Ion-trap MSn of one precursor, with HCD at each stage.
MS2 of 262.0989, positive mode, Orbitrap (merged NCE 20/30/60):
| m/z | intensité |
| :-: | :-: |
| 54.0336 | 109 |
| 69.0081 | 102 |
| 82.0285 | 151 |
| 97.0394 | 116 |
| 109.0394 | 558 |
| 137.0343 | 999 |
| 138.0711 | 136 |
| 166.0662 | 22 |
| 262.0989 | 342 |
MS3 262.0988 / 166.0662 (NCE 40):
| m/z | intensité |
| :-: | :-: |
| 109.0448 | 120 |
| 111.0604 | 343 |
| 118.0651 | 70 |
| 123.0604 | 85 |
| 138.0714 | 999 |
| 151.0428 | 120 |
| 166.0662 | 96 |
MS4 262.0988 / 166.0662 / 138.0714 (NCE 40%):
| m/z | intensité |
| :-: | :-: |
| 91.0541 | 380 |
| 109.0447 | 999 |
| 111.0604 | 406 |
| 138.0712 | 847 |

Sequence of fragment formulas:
C13H13FN3O2+, minus C4H4N2O gives C9H9FNO+, minus CO gives C8H9FN+
ADDUCT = [M+H]+
FORMULA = C13H12FN3O2
SMILES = n1(CC(=O)Nc2ccc(F)c(C)c2)cccnc1=O
